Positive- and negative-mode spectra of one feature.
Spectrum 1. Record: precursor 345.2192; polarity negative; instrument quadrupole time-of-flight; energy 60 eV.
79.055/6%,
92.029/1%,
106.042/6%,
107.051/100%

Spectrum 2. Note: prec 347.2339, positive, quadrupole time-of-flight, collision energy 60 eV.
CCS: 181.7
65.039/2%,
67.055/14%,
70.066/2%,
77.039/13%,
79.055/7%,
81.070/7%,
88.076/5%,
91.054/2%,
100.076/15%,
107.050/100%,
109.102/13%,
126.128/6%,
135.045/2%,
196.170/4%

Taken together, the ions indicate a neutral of 346.2265 from 345.2192 as [M-H]-, 346.2266 from 347.2339 as [M+H]+.
{"formula": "C20H30N2O3", "fragments": "from the [M+H]+ precursor, 109.102 C8H13+; 107.050 C7H7O+; 100.076 C5H10NO+; 77.039 C6H5+; 67.055 C5H7+", "smiles": "O=C(Cc1cccc(O)c1)NCC1(CN2CCOCC2)CCCCC1"}
